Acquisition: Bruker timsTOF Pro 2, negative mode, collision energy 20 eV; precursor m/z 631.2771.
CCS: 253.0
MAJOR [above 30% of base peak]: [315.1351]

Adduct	[2M-H]-
Formula	C17H20N2O4
Precursor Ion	C34H39N4O8-
Fragments	315.1351 C17H19N2O4-
